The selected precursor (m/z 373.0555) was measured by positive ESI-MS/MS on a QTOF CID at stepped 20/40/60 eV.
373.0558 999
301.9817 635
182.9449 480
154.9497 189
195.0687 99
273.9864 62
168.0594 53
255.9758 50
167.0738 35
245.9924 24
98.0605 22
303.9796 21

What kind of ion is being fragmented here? [M+H]+
Which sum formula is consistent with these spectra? C18H17BrN2O2
Molecular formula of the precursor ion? C18H18BrN2O2+
Identify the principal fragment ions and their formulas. 301.9817 C14H9BrNO2+, 182.9449 C7H4BrO+, 154.9497 C6H4Br+
What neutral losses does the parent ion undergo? C4H9N (pyrrolidine) to 301.9817
What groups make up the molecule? amide, benzene ring, pyrrolidine, aryl bromide
Molecular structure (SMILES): O=C(Nc1cccc(C(=O)N2CCCC2)c1)c1cccc(Br)c1
